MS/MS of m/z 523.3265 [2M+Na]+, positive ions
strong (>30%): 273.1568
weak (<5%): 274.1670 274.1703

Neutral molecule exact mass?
250.1681
Which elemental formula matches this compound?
C14H22N2O2
Sum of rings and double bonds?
5
MS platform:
Bruker timsTOF Pro 2
Energy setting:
40 eV
CCS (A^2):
245.1
